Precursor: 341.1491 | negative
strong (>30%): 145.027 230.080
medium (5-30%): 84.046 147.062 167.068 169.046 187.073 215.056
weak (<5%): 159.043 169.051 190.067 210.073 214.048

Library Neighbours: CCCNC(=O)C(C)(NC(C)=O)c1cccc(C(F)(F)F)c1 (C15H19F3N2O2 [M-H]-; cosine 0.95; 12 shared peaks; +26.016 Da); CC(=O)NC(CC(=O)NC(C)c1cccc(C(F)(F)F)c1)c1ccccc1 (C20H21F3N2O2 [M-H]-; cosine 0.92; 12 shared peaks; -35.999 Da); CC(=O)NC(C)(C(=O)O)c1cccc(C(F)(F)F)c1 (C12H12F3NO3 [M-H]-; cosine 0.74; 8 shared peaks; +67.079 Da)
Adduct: [M-H]-
Neutral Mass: 342.1555
Formula: C17H21F3N2O2
Fragments: 230.080 C11H11F3NO-, 215.056 C10H8F3NO-, 145.027 C7H4F3-
Smiles: CC(NC(=O)C(C)(NC(C)=O)c1cccc(C(F)(F)F)c1)C1CC1
Instrument: Bruker timsTOF Pro 2
Collision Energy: 40 eV
Ccs: 177.9
